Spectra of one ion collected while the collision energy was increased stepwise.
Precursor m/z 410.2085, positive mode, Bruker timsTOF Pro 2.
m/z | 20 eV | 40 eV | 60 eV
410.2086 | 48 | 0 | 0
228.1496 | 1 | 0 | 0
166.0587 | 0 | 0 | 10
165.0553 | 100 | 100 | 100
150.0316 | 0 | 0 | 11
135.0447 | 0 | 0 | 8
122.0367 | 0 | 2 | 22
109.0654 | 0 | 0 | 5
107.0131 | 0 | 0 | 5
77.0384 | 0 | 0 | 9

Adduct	[M+H]+
Fragments	165.0553 C9H9O3+
Formula	C23H27N3O4
Smiles	COc1ccc(C(=O)N2CCN(C3CCc4ccccc4NC3=O)CC2)c(OC)c1
Name	3-[4-(2,4-dimethoxybenzoyl)piperazin-1-yl]-2,3,4,5-tetrahydro-1H-1-benzazepin-2-one
